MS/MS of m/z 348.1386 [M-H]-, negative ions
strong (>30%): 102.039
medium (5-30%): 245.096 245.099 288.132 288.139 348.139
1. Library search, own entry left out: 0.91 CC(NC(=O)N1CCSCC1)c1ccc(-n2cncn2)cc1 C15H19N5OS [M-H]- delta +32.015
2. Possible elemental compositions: C15H25F2N3S2 (+0.2 ppm), C17H23N3O3S (-0.4 ppm), C10H23N9OS2 (-2.4 ppm), C13H19N9OS (+7.3 ppm); 60 CHNOPSFCl formulas within 10 ppm
3. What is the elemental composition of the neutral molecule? C17H23N3O3S
4. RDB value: 8
5. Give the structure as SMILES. O=C(COc1ccccc1)N1CCC(NC(=O)N2CCSCC2)C1
6. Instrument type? Bruker timsTOF Pro 2
7. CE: 20 eV
8. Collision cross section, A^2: 183.5
